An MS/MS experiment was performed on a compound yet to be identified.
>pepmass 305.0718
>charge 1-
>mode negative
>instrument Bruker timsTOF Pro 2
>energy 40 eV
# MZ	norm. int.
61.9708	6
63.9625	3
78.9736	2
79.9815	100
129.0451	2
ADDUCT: [M-H]-
NEUTRAL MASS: 306.0787
PRECURSOR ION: C13H13N4O3S-
FRAGMENTS: 79.9815 H2NO2S-; 61.9708 NOS-
FORMULA: C13H14N4O3S
RDBE: 9
GROUPS: amide, sulfonamide, benzene ring, pyrrolidine
SMILES: NS(=O)(=O)C1CCN(C(=O)c2cnc3ccccc3n2)C1
